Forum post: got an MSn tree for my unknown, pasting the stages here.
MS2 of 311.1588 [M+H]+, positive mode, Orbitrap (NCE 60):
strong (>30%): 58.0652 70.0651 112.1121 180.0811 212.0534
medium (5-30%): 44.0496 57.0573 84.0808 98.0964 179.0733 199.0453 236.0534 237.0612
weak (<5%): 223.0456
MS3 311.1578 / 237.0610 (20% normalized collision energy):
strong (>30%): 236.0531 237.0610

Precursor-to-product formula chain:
C19H23N2S+, minus C4H12N gives C15H11NS+
{"formula": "C19H22N2S", "class": "Organoheterocyclic compounds > Benzothiazines > Phenothiazines", "name": "Pecazine", "smiles": "CN1CCCC(CN2c3ccccc3Sc3ccccc32)C1"}
